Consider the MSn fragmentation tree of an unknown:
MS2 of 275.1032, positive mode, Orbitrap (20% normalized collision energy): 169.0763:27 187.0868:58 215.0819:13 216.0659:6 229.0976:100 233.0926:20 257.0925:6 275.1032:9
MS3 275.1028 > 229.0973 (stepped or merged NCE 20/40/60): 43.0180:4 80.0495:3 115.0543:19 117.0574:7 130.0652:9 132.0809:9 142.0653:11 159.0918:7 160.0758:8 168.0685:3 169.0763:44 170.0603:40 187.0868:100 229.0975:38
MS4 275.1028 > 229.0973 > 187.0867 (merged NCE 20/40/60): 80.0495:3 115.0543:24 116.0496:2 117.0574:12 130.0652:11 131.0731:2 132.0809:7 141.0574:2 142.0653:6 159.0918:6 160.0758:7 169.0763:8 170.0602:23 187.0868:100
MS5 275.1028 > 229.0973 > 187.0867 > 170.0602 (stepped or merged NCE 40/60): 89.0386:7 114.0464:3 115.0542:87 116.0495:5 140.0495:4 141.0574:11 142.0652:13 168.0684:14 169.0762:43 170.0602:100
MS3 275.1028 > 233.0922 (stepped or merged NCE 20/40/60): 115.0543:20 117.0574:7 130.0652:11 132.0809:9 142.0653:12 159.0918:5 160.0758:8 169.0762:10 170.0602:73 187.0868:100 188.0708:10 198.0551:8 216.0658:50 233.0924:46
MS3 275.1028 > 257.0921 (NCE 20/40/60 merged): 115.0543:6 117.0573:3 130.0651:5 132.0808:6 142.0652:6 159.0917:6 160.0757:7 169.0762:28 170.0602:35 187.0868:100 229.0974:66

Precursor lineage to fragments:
C14H15N2O4+ -(CH2O2)-> C13H13N2O2+ -(C2H2O)-> C11H11N2O+ -(H3N)-> C11H8NO+
C14H15N2O4+ -(C2H2O)-> C12H13N2O3+
C14H15N2O4+ -(H2O)-> C14H13N2O3+
Q: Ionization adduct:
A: [M+H]+
Q: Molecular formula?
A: C14H14N2O4
Q: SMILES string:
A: CC(=O)NC(Cc1c[nH]c2ccccc(=O)c12)C(=O)O
